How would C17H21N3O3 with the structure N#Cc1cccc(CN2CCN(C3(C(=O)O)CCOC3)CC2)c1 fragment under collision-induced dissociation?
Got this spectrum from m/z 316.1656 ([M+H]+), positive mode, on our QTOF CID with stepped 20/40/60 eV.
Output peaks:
84.0687; 45 = C4H8N2+ / 89.0391; 68 = C7H5+ / 112.0761; 69 = C6H10NO+ / 116.0498; 513 = C8H6N+ / 154.1104; 212 = C8H14N2O+ / 155.1179; 143 = C8H15N2O+ / 159.0921; 227 = C10H11N2+ / 202.1343; 152 = C12H16N3+ / 270.1605; 400 = C16H20N3O+ / 316.1664; 1000 = C17H22N3O3+
CCS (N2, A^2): 178.6
